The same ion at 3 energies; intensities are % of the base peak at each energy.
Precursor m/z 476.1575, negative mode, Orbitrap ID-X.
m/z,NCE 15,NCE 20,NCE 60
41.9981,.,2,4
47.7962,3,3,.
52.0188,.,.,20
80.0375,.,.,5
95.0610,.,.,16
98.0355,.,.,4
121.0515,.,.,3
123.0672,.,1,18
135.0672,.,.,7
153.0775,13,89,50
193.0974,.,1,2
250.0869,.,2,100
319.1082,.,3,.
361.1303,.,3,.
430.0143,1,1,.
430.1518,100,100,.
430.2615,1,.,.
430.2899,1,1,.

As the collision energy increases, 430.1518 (C23H20N5O4-) gives way to 250.0869 (C16H12NO2-) as the dominant ion.
adduct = [M+HCOO]-
fragments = 430.1518 C23H20N5O4-; 250.0869 C16H12NO2-; 123.0672 C5H7N4-; 52.0188 C3H2N-
formula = C23H21N5O4
smiles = COC(=O)c1cccc(C#Cc2cccc(NC(=O)N3CCn4nnc(CO)c4C3)c2)c1
